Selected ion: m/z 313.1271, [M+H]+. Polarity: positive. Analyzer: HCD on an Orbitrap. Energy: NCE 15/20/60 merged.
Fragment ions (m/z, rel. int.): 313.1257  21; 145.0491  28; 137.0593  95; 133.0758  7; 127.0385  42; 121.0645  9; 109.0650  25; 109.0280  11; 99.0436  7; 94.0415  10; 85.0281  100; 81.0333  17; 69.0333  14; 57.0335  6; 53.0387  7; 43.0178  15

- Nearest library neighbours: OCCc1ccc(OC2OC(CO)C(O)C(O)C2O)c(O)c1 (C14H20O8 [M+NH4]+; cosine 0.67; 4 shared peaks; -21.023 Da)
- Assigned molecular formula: C15H20O7
- SMILES: O(C)C1OC2COC(c3ccc(OC)cc3)OC2C(O)C1O
